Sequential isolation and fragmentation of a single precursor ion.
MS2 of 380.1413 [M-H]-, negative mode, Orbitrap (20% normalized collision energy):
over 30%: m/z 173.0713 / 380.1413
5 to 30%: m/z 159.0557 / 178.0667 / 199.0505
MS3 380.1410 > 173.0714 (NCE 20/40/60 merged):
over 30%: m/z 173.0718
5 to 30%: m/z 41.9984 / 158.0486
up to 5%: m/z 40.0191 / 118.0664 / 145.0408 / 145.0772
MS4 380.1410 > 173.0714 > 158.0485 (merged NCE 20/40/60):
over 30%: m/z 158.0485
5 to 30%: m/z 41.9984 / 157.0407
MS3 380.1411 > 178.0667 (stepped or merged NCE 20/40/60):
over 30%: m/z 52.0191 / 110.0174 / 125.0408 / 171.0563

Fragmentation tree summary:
C21H19FN3O3- -(C11H10FNO2)-> C10H9N2O- -(CH3)-> C9H6N2O-
Question: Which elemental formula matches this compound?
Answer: C21H20FN3O3
Question: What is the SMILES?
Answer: COc1cc2c(cc1F)CCC2NC(=O)Cn1c(C)nc2ccccc2c1=O
